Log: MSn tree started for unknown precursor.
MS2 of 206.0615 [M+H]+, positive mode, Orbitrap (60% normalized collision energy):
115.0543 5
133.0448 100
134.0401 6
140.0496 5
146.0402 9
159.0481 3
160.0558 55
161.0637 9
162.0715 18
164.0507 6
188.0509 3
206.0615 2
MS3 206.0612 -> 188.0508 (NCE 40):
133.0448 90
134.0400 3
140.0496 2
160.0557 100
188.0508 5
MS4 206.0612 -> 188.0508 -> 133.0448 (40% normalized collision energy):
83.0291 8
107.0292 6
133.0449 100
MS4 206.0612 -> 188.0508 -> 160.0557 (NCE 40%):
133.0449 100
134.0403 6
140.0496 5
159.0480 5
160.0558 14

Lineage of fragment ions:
C11H9FNO2+ -(H2O)-> C11H7FNO+ -(C2HNO)-> C9H6F+
C11H9FNO2+ -(H2O)-> C11H7FNO+ -(CO)-> C10H7FN+
Formula: C11H8FNO2. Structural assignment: Cc1nc2cc(F)ccc2cc1C(=O)O. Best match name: 7-fluoro-2-methylquinoline-3-carboxylic acid.
